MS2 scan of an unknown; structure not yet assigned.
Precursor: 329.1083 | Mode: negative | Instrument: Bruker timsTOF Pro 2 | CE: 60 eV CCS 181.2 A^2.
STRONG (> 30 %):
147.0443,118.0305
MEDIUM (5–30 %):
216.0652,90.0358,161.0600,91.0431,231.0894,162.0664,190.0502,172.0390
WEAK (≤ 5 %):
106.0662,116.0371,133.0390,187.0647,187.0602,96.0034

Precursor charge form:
[M-H]-
Interpret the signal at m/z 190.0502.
C8H6N4O2-
From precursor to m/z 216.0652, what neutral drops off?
C6H9S
Based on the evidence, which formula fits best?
C16H18N4O2S
Functional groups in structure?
amide; pyridine; thiophene; pyrazole
Please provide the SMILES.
c1c(C)nc2c(c1C(=O)NC(C)Cc1cccs1)c(=O)[nH]n2C
